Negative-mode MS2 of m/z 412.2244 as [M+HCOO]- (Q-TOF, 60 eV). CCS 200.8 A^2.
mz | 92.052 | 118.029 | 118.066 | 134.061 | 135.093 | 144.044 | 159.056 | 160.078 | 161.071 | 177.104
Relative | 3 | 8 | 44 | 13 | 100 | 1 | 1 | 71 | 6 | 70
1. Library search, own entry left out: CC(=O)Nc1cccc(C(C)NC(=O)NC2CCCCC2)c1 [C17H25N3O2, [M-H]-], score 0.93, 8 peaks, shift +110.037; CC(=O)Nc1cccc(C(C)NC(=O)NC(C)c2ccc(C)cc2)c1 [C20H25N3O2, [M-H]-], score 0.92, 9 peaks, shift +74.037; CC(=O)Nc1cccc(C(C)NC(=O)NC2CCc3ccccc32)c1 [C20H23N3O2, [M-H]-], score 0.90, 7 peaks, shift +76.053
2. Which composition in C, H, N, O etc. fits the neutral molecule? C22H29N3O2
3. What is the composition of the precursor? C23H30N3O4-
4. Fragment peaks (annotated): 177.104 C10H13N2O-; 160.078 C10H10NO-; 135.093 C8H11N2-; 134.061 C8H8NO-; 118.066 C8H8N-
5. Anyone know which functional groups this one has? amide; urea; benzene ring
6. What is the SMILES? CC(C)c1ccc(C(C)NC(=O)NC(C)c2cccc(NC(C)=O)c2)cc1
